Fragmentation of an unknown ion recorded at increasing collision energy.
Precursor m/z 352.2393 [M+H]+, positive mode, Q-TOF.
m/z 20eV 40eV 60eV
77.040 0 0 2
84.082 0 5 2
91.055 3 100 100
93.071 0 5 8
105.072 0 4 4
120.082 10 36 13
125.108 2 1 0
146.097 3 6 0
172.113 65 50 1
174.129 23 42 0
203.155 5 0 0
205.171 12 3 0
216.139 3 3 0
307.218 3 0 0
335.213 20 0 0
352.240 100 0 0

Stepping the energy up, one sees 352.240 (C22H30N3O+) lose its lead to 91.055 (C7H7+).
FRAGMENTS: 335.213 C22H27N2O+, 205.171 C13H21N2+, 174.129 C12H16N+, 172.113 C12H14N+, 120.082 C8H10N+, 91.055 C7H7+
FORMULA: C22H29N3O
NAME: 2-amino-N-(1-benzylpiperidin-4-yl)-N-methyl-2-(2-methylphenyl)acetamide
SMILES: c1cccc(C(N)C(=O)N(C)C2CCN(Cc3ccccc3)CC2)c1C
